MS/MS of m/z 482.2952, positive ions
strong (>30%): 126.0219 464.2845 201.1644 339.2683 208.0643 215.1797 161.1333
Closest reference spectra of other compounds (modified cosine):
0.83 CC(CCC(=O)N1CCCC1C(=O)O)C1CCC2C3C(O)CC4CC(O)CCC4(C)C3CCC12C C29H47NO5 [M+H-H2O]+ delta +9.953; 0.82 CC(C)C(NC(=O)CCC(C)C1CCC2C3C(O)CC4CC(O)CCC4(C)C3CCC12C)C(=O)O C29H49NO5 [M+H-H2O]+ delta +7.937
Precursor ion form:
[M+H-H2O]+
Mass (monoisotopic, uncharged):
499.2968
Which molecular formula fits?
C26H45NO6S
How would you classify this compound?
Bile acids, alcohols and derivatives
Where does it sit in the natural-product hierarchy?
Terpenoids / Steroids
Structural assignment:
CC(CCC(=O)NCCS(=O)(=O)O)C1CCC2C3C(O)CC4CC(O)CCC4(C)C3CCC12C
Instrument:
Orbitrap ID-X
Which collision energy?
NCE 20
